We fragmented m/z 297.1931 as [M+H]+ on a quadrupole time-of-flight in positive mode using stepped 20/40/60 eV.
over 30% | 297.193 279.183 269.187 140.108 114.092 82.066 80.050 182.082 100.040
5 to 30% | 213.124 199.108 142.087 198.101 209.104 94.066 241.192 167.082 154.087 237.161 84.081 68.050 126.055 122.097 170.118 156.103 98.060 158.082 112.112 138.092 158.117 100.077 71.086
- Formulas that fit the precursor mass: C14H24N4O3 (+3.3 ppm), C13H28O7 (+7.8 ppm), C9H22F2N8O (-8.9 ppm); 13 CHNOPSFCl formulas within 10 ppm
- Which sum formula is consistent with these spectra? C14H24N4O3
- What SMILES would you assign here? COC1CC(CO)N(C(=O)c2cn(CCC(C)C)nn2)C1
- Name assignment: [(2S,4S)-4-methoxy-1-[1-(3-methylbutyl)-1H-1,2,3-triazole-4-carbonyl]pyrrolidin-2-yl]methanol
